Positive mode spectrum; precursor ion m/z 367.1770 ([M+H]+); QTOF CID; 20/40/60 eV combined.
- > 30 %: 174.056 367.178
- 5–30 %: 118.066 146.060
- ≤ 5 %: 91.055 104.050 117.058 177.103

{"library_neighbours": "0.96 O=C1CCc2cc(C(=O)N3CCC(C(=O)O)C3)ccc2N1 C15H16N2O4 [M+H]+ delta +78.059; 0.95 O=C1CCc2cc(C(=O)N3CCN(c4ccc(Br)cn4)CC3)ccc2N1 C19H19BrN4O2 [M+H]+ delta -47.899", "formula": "C20H22N4O3", "name": "N-{[6-(morpholin-4-yl)pyridin-2-yl]methyl}-2-oxo-1,2,3,4-tetrahydroquinoline-6-carboxamide", "smiles": "O=C1CCc2cc(C(=O)NCc3cccc(N4CCOCC4)n3)ccc2N1"}
